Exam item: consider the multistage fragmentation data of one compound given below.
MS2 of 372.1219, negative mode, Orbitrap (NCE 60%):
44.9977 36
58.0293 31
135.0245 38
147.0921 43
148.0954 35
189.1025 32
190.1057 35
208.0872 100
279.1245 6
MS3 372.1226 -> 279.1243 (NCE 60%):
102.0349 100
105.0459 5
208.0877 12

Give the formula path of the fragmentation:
C18H19ClN5O2- -(C2H4ClNO)-> C16H15N4O-
1. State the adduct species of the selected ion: [M+Cl]-
2. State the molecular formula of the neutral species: C18H19N5O2
3. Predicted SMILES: CNC(=O)NCCC(=O)Nc1ccc(-n2ncc3ccccc32)cc1
